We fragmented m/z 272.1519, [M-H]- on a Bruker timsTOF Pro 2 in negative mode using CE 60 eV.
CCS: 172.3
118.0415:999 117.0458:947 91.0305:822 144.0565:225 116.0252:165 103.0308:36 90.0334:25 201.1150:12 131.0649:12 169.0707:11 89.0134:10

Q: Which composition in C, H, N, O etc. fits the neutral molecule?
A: C14H19N5O
Q: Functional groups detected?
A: amide, tertiary amine, nitrile, pyridine, piperidine
Q: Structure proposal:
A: CNC(=O)CN1CCC(Nc2ccc(C#N)cn2)CC1
